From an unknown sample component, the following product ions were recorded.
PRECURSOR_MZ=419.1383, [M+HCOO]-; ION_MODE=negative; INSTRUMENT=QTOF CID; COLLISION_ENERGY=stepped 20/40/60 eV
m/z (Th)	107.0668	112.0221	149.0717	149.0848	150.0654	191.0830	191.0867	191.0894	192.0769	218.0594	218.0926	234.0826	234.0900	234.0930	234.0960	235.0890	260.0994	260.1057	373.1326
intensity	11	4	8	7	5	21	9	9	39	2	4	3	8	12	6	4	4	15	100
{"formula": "C18H22N4O3S", "rdbe": "10", "smiles": "c1(NC(C)=O)cc(NC(C)=O)cc(C(=O)NC(C)c2sc(C)nc2C)c1"}
